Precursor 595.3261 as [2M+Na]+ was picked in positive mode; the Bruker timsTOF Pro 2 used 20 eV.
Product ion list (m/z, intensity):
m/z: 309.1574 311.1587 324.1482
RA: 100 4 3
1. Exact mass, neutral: 286.1681
2. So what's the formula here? C17H22N2O2
3. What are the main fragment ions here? 309.1574 C17H22N2NaO2+
